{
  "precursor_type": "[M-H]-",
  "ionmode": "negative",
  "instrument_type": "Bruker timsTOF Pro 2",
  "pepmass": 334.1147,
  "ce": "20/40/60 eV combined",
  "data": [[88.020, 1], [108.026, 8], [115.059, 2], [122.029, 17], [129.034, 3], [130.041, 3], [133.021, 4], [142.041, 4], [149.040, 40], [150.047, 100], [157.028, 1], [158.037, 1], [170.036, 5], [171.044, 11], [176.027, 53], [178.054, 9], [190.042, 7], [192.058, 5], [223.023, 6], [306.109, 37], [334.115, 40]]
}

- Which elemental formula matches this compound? C15H18FN5OS
- Assigned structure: O=C(CSCC1CCCC1)Nc1cc(-n2cnnn2)ccc1F
